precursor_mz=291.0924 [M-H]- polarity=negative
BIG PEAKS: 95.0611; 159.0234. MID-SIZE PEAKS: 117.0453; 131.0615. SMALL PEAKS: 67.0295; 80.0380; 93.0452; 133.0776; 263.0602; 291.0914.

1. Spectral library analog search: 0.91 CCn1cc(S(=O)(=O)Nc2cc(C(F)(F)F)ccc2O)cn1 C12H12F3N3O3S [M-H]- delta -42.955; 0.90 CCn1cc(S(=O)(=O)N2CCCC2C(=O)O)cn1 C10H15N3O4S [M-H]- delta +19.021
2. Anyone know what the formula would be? C13H16N4O2S
3. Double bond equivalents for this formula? 8
4. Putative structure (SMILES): CCn1cc(S(=O)(=O)Nc2cccnc2C2CC2)cn1
5. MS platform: Bruker timsTOF Pro 2
6. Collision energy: 40 eV
7. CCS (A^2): 179.6
